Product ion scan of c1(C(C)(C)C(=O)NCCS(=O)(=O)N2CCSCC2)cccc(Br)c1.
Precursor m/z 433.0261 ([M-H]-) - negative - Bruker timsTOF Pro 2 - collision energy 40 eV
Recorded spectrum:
**moderate** 64.9708 [HO2S-], 78.9182 [Br-], 102.0361, 120.0120 [C3H6NO2S-]
**major** 166.0001 [C4H8NO2S2-]
CCS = 188.2
